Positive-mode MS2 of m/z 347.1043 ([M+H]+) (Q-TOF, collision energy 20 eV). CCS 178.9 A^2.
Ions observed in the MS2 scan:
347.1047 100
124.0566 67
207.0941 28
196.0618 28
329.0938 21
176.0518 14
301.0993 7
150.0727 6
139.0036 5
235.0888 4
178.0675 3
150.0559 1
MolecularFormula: C17H15FN2O5
Q: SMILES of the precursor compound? c1ccc(F)c(N2CCC(N(C)C(=O)c3ccc(C(=O)O)o3)C2=O)c1
